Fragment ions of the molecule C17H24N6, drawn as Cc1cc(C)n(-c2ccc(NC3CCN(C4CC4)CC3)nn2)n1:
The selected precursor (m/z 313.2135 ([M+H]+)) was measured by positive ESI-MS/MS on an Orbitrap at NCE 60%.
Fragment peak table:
# tall [30-100%]
55.054 [C4H7+]	70.065 [C4H8N+]	96.080 [C6H10N+]	124.112 [C8H14N+]
# medium [5-30%]
42.034 [C2H4N+]	67.054 [C5H7+]	68.049 [C4H6N+]	81.069 [C6H9+]	82.065 [C5H8N+]	84.080 [C5H10N+]	122.096 [C8H12N+]	242.140 [C13H16N5+]
